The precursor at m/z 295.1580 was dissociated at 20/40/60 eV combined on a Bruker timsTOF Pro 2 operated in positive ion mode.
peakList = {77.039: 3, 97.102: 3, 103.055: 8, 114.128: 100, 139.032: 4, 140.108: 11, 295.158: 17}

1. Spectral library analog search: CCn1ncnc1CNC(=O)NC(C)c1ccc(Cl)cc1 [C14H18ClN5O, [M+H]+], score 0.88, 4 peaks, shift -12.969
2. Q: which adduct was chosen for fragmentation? [M+H]+
3. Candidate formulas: C13H26O5S (+2.1 ppm), C14H28ClO2P (-2.8 ppm), C16H23ClN2O (+2.8 ppm), C11H23FN4O2S (-6.3 ppm), C9H20ClFN8 (+8.1 ppm); 21 CHNOPSFCl formulas within 10 ppm
4. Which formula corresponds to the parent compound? C16H23ClN2O
5. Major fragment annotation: 140.108 C8H14NO+; 139.032 C8H8Cl+; 114.128 C7H16N+; 103.055 C8H7+; 97.102 C7H13+; 77.039 C6H5+
6. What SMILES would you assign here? CC1CCN(C(=O)NCCc2cccc(Cl)c2)C(C)C1
